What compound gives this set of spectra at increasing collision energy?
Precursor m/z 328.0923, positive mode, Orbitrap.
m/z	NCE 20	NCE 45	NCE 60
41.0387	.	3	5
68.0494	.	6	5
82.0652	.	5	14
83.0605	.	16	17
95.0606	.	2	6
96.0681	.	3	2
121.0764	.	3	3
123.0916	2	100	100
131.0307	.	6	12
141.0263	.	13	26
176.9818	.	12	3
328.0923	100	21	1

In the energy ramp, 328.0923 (C14H16F2N3O2S+) starts as the base peak and 123.0916 (C7H11N2+) ends as it.
Q: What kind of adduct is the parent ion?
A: [M+H]+
Q: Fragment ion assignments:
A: 176.9818 C6H3F2O2S+, 123.0916 C7H11N2+, 83.0605 C4H7N2+
Q: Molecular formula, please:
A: C14H15F2N3O2S
Q: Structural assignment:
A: Cc1nccn1CC1CN(S(=O)(=O)c2cc(F)cc(F)c2)C1
